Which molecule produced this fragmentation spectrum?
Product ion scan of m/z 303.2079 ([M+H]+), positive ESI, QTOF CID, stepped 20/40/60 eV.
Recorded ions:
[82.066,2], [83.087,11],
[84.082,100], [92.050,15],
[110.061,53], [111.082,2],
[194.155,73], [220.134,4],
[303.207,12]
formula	C18H26N2O2
smiles	Cc1ccnc(OC2CCN(C(=O)C(C)C3CCC3)CC2)c1
